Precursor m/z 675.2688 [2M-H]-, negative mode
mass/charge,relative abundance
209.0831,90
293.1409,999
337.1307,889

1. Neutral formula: C18H18N4O3
2. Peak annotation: 337.1307 C18H17N4O3-; 293.1409 C17H17N4O-; 209.0831 C12H9N4-
3. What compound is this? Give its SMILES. c1cc2nc(-c3ccccc3)cc(N3CCC(OC)(C(=O)O)C3)n2n1
4. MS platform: Bruker timsTOF Pro 2
5. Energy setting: 20/40/60 eV combined
6. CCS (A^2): 248.8
